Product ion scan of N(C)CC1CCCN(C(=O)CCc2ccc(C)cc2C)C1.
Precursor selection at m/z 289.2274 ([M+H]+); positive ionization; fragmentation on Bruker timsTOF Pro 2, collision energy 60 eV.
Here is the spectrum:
119.0861 999 C9H11+
91.0547 355 C7H7+
98.0969 182 C6H12N+
117.0704 129 C9H9+
103.0544 70 C8H7+
133.1021 69 C10H13+
104.0628 59 C8H8+
105.0707 55 C8H9+
115.0545 53 C9H7+
77.0391 36 C6H5+
93.0702 31 C7H9+
131.0857 24 C10H11+
CCS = 164.0
